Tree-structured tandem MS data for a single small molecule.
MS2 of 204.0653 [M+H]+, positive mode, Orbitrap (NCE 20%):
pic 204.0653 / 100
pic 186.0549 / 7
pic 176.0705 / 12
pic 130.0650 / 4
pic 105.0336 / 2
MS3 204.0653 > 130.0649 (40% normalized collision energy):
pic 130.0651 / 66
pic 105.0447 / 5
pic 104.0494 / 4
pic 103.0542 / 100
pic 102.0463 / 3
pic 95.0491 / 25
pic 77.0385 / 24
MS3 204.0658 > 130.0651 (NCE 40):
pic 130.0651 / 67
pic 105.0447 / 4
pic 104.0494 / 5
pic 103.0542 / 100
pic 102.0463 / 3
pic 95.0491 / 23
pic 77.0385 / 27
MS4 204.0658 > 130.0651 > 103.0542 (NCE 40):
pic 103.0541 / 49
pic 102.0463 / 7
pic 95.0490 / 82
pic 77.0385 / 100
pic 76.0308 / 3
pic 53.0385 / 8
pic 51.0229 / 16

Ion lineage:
C11H10NO3+ -(C2H2O3)-> C9H8N+ -(CHN)-> C8H7+
{"formula": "C11H9NO3", "smiles": "Cc1nc(C(=O)O)c(-c2ccccc2)o1"}
